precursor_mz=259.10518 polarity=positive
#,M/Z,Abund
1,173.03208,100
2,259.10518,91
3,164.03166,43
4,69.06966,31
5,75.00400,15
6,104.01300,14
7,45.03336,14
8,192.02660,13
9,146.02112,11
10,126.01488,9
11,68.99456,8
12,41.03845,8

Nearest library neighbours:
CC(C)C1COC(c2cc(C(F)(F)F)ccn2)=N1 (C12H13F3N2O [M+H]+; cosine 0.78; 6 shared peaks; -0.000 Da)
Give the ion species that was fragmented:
[M+H]+
Give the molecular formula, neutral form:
C12H13F3N2O
Which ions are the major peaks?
173.03208 C7H4F3N2+, 146.02112 C6H3F3N+, 104.01300 C6H2NO+, 69.06966 C5H9+, 45.03336 C2H5O+
Assigned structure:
CC(C)C1COC(c2ccc(C(F)(F)F)cn2)=N1
Which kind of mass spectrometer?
Orbitrap ID-X, MSn scans merged into one pseudo-MS2
CE:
NCE 20/30/40/60 merged
